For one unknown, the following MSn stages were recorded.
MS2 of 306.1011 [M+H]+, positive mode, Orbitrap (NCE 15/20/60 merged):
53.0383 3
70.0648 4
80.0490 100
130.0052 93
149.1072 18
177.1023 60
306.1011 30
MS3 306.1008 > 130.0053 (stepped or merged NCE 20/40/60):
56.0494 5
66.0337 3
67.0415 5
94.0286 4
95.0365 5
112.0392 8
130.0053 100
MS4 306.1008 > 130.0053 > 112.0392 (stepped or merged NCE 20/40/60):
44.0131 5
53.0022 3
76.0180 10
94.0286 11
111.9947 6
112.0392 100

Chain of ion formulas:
C15H17ClN3O2+ -(C10H12N2O)-> C5H5ClNO+
Question: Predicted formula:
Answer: C15H16ClN3O2
Question: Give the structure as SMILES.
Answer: O=C(Cn1cccc1)N1CCC(Oc2ccncc2Cl)C1
